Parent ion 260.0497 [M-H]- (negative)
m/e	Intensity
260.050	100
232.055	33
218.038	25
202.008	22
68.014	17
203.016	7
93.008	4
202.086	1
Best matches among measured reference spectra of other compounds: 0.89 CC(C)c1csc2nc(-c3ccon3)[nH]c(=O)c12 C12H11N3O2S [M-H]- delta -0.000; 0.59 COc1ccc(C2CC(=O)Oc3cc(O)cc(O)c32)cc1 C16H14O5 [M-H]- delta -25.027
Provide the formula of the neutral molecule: C12H11N3O2S
Ion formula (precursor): C12H10N3O2S-
Predicted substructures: thiophene; pyrimidine
Propose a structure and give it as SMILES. CCc1c(C)sc2nc(-c3ccon3)[nH]c(=O)c12
Instrument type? Bruker timsTOF Pro 2
Which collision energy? 20/40/60 eV combined
Collision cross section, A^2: 158.2
